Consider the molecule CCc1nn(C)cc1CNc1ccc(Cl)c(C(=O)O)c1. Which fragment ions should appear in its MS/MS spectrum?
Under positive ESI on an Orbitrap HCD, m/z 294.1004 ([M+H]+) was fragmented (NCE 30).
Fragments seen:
111.092 24 C6H11N2+
121.076 24 C7H9N2+
123.092 100 C7H11N2+
124.100 7 C7H12N2+
166.006 9 C8H5ClNO+
184.016 21 C8H7ClNO2+
276.091 15 C14H15ClN3O+
294.101 19 C14H17ClN3O2+
